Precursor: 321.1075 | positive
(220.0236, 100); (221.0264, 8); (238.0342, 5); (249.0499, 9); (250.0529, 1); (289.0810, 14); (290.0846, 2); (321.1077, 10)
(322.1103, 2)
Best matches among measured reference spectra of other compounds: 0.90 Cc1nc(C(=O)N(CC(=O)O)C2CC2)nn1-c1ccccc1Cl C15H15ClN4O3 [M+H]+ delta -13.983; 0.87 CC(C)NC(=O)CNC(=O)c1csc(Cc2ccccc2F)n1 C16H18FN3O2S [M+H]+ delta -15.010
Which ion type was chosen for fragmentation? [M+H]+
State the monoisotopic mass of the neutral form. 320.0995
What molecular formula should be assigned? C16H17FN2O2S
Substructures: amide; methoxy; benzene ring; thiazole; aryl fluoride
Suggested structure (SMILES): COCC1CCN1C(=O)c1csc(Cc2ccccc2F)n1
Instrument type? Bruker timsTOF Pro 2
CE: 20 eV
Collision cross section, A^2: 172.0
